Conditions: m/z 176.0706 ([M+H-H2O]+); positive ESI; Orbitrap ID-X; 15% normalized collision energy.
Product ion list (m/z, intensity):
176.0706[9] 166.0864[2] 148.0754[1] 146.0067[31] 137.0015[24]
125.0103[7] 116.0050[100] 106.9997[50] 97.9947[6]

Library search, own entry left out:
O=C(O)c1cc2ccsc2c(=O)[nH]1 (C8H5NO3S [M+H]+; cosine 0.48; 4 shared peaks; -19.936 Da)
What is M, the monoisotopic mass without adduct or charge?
193.0739
Formula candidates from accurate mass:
C10H11NO3 (0.0 ppm), C8H13F2NS (+1.1 ppm), C5H12ClN5O (+4.4 ppm)
Deduce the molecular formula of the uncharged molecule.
C10H11NO3
Elucidated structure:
CCC(=O)Nc1cccc(C(=O)O)c1
